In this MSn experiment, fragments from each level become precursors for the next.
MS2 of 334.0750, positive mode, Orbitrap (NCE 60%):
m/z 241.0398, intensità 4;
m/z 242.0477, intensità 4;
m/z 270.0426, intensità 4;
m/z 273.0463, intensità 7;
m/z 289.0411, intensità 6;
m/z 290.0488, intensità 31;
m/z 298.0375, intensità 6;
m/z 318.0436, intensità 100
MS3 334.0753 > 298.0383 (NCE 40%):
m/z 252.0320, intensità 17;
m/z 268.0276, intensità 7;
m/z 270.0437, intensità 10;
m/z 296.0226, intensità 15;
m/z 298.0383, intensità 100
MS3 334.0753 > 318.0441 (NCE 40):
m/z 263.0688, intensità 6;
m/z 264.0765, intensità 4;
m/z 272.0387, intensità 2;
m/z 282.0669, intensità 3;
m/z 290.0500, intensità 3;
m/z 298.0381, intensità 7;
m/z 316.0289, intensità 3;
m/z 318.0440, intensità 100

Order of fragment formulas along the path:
C16H14ClFN3O2+ -(CH5F)-> C15H9ClN3O2+
C16H14ClFN3O2+ -(CH4)-> C15H10ClFN3O2+
Adduct	[M+H]+
Formula	C16H13ClFN3O2
Class	Benzodiazines
Smiles	COc1cc2ncnc(Nc3ccc(Cl)cc3F)c2cc1OC
